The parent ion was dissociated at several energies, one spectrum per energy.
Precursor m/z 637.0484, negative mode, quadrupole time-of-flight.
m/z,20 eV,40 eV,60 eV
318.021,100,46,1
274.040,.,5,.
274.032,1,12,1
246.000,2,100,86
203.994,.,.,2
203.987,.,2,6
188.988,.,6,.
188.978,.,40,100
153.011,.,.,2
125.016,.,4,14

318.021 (C12H13ClNO5S-) rules the low-energy spectrum, and 188.978 (C7H6ClO2S-) rules the high-energy one.
- What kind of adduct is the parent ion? [2M-H]-
- Fragment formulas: 318.021 C12H13ClNO5S-, 274.032 C11H13ClNO3S-, 246.000 C9H9ClNO3S-, 188.978 C7H6ClO2S-, 125.016 C7H6Cl-
- Anyone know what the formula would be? C12H14ClNO5S
- Identify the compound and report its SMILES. Cc1c(Cl)cc(S(=O)(=O)N2CCC2CO)cc1C(=O)O
